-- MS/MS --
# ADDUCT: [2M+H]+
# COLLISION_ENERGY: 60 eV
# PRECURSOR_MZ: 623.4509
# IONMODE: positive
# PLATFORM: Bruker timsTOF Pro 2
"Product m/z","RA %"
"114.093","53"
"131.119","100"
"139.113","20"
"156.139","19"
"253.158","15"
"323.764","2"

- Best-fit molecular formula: C16H29N3O3
- Major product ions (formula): 156.139 C9H18NO+; 139.113 C9H15O+; 131.119 C6H15N2O+; 114.093 C6H12NO+
- Functional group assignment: amide; urea
- Structure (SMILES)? CCCNC(=O)CCNC(=O)NC1CCCC12CCOCC2
- Common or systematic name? 3-[({8-oxaspiro[4.5]decan-1-yl}carbamoyl)amino]-N-propylpropanamide
